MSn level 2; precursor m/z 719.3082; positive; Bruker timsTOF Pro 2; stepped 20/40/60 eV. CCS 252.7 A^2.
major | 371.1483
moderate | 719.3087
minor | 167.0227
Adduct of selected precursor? [2M+Na]+
What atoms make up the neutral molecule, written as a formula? C20H20N4O2
Formula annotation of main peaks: 371.1483 C20H20N4NaO2+
Assigned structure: CCN(C(=O)c1cccc2cn[nH]c12)C1CCN(c2ccccc2)C1=O
